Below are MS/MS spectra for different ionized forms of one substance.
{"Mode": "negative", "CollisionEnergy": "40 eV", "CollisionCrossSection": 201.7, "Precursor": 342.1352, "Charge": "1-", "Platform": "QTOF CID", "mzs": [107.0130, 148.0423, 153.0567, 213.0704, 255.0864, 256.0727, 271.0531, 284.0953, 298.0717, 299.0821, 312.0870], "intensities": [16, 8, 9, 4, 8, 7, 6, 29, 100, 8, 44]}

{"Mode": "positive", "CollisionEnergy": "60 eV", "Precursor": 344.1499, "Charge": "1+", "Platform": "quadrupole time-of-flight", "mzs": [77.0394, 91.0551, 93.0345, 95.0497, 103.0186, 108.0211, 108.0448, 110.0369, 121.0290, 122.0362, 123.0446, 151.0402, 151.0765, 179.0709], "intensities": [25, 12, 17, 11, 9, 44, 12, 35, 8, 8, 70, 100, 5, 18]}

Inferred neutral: 343.1425 from 342.1352 as [M-H]-, 343.1426 from 344.1499 as [M+H]+
Neutral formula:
C19H21NO5
Which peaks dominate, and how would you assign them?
from the [M+H]+ precursor, 179.0709 C10H11O3+, 151.0402 C8H7O3+, 123.0446 C7H7O2+, 93.0345 C6H5O+, 77.0394 C6H5+
Candidate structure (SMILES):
CCOC(=O)c1ccc(NC(=O)c2ccc(OC)c(OCC)c2)cc1
Compound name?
ethyl 4-(3-ethoxy-4-methoxybenzamido)benzoate
